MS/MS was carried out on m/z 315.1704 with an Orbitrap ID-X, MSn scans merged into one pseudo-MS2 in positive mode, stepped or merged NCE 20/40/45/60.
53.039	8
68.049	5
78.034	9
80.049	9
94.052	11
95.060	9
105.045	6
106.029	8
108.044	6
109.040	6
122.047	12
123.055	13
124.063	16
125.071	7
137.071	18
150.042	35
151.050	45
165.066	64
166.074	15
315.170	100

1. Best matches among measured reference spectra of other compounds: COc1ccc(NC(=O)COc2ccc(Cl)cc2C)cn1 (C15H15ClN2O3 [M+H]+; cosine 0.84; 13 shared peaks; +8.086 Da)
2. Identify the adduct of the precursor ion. [M+H]+
3. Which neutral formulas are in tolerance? C9H24FN6O3P (-0.1 ppm), C18H22N2O3 (+0.3 ppm), C10H24ClFN6O2 (-0.7 ppm), C15H26ClF3O (+2.2 ppm), C11H28ClN4O2P (-2.3 ppm); 17 CHNOPSFCl formulas within 5 ppm
4. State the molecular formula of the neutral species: C18H22N2O3
5. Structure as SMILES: COc1ccc(NC(=O)COc2ccc(C(C)(C)C)cc2)cn1
